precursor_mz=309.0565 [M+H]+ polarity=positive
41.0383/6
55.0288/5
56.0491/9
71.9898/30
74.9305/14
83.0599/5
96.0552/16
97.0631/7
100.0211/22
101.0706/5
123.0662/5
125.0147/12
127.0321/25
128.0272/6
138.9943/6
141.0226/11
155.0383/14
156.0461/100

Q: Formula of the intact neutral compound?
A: C13H13ClN4OS
Q: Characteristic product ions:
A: 125.0147 = chlorobenzyl
Q: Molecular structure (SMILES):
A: O=C(CSC1=NNC2=NCCCN21)c1ccc(Cl)cc1
Q: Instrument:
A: Orbitrap ID-X
Q: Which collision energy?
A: NCE 60%
